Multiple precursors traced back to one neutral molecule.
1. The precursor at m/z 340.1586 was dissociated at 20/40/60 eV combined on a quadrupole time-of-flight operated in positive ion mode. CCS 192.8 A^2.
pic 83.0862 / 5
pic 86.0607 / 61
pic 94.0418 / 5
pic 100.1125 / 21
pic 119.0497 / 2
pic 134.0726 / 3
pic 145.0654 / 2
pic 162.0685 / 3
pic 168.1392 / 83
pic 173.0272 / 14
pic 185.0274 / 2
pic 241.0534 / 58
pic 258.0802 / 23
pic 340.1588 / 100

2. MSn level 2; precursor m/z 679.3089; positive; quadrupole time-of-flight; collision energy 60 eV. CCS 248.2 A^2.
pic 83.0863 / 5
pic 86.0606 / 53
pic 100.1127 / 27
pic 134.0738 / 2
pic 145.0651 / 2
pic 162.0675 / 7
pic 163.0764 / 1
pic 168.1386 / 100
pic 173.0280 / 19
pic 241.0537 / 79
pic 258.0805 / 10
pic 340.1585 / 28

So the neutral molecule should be 339.1513 from 340.1586 as [M+H]+, 339.1508 from 679.3089 as [2M+H]+.
{"formula": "C17H25NO4S", "fragments": "from the [M+H]+ precursor, 258.0802 C11H16NO4S+; 241.0534 C11H13O4S+; 168.1392 C10H18NO+; 100.1125 C6H14N+; 86.0607 C4H8NO+", "smiles": "CS(=O)(=O)c1ccc(OCCCC(=O)NC2CCCCC2)cc1"}
